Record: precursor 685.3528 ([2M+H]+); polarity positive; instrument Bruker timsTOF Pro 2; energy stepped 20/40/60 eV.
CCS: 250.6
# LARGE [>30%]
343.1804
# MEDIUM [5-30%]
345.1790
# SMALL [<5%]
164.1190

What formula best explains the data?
C15H26N4O3S
Best-matching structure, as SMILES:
CC(C)c1nnc2n1CC(NS(=O)(=O)CC1CCCCO1)CC2
